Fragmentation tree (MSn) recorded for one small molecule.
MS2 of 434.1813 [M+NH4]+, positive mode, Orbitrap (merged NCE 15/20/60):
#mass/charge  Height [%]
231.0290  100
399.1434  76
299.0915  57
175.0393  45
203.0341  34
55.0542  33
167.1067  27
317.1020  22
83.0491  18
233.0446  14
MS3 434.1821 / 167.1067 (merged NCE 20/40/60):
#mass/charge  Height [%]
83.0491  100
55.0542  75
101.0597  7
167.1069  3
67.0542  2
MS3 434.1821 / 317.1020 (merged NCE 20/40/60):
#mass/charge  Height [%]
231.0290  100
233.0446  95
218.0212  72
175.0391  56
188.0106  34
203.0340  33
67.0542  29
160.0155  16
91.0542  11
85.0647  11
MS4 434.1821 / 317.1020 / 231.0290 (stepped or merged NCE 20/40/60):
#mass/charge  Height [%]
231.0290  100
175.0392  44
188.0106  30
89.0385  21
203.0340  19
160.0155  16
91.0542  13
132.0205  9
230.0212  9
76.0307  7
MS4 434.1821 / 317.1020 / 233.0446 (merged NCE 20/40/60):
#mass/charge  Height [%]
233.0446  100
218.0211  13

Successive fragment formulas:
C22H28NO8+, minus C12H13NO6 gives C10H15O2+
C22H28NO8+, minus C5H11NO2 gives C17H17O6+, minus C5H10O gives C12H7O5+
C22H28NO8+, minus C5H11NO2 gives C17H17O6+, minus C5H8O gives C12H9O5+
Q: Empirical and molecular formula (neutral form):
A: C22H24O8
Q: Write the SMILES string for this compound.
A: CC=C(C)C(=O)OC(COc1c2occc2c(OC)c2ccc(=O)oc12)C(C)(C)O
